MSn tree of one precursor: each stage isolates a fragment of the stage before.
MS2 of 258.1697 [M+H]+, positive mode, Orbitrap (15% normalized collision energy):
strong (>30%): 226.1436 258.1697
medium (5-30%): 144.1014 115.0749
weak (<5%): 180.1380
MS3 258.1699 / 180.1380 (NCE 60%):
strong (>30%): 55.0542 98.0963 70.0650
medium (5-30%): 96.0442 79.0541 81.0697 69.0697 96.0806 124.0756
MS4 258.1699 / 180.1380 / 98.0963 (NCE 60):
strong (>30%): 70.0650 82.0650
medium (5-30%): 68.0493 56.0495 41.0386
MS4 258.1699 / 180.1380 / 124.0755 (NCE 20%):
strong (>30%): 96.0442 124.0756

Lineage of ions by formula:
C13H24NO4+, minus C2H6O3 gives C11H18NO+, minus C5H6O gives C6H12N+
C13H24NO4+, minus C2H6O3 gives C11H18NO+, minus C4H8 gives C7H10NO+
- Which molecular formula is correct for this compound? C13H23NO4
- Structure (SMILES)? COC(C)CCC(=O)N1CCCC(C)(C(=O)O)C1
